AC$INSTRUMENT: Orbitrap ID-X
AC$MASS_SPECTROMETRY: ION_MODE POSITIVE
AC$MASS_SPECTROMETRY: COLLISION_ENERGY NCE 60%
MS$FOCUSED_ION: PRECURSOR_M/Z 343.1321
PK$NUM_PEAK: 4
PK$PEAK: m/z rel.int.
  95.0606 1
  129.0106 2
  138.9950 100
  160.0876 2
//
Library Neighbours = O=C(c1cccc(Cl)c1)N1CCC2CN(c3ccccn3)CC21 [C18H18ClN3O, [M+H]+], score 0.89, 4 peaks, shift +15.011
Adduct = [M+H]+
Formula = C18H19ClN4O
Precursor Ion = C18H20ClN4O+
Fragments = 138.9950 C7H4ClO+
Groups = amide, benzene ring, pyrrolidine, aryl chloride
Smiles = Cc1ccc(N2CC3CN(C(=O)c4ccccc4Cl)CC3C2)nn1
